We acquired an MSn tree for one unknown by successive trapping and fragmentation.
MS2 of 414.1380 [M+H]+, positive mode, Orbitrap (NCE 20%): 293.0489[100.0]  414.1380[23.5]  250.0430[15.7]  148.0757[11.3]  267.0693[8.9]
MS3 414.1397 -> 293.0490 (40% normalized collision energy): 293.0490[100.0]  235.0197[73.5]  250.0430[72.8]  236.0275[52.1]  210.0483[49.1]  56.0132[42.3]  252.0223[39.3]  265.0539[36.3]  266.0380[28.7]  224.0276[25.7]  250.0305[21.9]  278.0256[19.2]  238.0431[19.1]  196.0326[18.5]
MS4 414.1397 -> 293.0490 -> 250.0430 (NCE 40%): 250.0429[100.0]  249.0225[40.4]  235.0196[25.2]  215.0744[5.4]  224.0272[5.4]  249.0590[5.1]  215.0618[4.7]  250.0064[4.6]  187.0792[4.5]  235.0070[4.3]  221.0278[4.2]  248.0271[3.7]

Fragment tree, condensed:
C22H22ClFN3O2+ -(C8H11N)-> C14H11ClFN2O2+ -(CHNO)-> C13H10ClFNO+
{"formula": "C22H21ClFN3O2", "smiles": "Cc1ccc(C)c(NC(=O)N2CCc3c(c(=O)c4ccc(Cl)c(F)c4n3C)C2)c1"}
